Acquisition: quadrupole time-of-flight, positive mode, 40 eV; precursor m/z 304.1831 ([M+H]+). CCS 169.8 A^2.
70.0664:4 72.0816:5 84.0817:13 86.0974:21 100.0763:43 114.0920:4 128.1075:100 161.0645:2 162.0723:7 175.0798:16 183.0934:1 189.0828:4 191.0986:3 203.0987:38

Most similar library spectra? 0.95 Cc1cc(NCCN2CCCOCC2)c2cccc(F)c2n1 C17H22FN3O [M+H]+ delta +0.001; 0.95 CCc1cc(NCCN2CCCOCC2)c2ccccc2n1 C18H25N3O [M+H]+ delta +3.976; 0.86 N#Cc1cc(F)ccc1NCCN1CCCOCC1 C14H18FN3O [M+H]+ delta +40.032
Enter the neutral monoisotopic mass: 303.1747
Possible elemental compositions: C14H23F2N3O2 (0.0 ppm), C17H25N3S (-3.6 ppm), C17H22FN3O (+3.7 ppm), C14H26FN3OS (-7.4 ppm), C10H19F2N9 (+8.8 ppm); 17 CHNOPSFCl formulas within 10 ppm
So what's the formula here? C17H22FN3O
Interpreted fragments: 203.0987 C12H12FN2+; 128.1075 C7H14NO+; 100.0763 C5H10NO+
Which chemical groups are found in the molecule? tertiary amine, benzene ring, pyridine, aryl fluoride
Translate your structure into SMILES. Cc1cc(NCCN2CCCOCC2)c2cc(F)ccc2n1
